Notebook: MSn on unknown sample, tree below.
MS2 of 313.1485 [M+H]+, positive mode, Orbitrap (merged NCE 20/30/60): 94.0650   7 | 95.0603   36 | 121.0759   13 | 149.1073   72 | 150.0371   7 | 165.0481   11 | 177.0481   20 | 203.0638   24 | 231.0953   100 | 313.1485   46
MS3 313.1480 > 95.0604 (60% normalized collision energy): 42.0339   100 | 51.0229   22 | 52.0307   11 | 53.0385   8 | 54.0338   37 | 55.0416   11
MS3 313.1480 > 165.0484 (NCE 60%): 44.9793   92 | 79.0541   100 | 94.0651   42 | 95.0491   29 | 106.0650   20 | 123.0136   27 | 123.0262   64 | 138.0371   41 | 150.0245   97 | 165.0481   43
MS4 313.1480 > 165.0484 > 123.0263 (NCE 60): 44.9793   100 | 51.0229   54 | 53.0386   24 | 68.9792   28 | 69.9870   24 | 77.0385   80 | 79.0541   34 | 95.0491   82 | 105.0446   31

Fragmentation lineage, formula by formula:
C17H21N4S+ -(C12H14N2S)-> C5H7N2+
C17H21N4S+ -(C9H12N2)-> C8H9N2S+ -(CH2N2)-> C7H7S+
From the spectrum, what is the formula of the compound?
C17H20N4S
Any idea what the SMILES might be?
Cc1cccc2sc(N3CCCCC3c3cnn(C)c3)nc12
